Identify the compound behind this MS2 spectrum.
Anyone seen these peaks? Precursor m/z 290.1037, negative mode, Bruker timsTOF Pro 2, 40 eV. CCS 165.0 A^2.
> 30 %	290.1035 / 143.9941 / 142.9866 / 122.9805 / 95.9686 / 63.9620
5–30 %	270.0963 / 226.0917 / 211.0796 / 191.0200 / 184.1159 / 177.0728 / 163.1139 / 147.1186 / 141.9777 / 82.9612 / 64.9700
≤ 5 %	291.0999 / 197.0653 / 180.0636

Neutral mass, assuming [M-H]-: 290.1037 + 1.0073 = 291.1110 Da.
formula_candidates=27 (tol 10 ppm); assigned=C13H19F2NO2S; error=+1.8 ppm; rdbe=4
Consistent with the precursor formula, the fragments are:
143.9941 C2H4F2NO2S-, loss of C11H14
142.9866 C2H3F2NO2S-, loss of C11H15
122.9805 C2H2FNO2S-, loss of C11H16F
64.9700 HO2S-, loss of C13H17F2N
63.9620 O2S-, loss of C13H18F2N
Parts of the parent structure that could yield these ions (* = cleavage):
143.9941 *S(=O)(=O)NCC(F)F
142.9866 *S(=O)(=O)NCC(F)F
Annotation: FC(F)CNS(=O)(=O)c1c(C)c(C)c(C)c(C)c1C, C13H19F2NO2S
